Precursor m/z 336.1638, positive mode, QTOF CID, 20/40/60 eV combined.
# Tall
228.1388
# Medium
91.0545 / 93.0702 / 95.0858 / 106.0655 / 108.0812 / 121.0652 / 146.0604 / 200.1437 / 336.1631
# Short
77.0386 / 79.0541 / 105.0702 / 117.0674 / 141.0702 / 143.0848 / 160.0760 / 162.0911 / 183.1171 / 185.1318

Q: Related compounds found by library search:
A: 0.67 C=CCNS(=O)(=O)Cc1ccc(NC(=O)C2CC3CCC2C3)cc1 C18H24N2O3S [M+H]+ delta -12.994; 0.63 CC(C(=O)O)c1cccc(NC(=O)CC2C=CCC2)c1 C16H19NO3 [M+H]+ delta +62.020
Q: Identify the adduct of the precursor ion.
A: [M+H]+
Q: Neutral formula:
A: C18H25NO3S
Q: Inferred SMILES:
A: COCCS(=O)Cc1cccc(NC(=O)C2CC3CCC2C3)c1
